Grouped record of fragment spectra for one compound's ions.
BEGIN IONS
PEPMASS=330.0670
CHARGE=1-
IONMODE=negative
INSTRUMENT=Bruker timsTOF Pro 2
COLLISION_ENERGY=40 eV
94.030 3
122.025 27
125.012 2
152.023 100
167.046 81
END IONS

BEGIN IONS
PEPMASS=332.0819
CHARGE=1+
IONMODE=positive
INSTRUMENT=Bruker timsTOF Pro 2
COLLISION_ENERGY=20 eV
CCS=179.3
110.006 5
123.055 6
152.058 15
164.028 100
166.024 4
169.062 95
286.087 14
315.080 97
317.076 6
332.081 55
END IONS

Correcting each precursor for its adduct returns 331.0743 from 330.0670 as [M-H]-, 331.0746 from 332.0819 as [M+H]+.
Q: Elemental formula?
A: C14H13N5O3S
Q: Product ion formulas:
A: from the [M-H]- precursor, 167.046 C7H7N2O3-; 122.025 C6H4NO2-
Q: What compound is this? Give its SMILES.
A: COc1cc(NCc2nc(-c3cccs3)n[nH]2)ccc1[N+](=O)[O-]
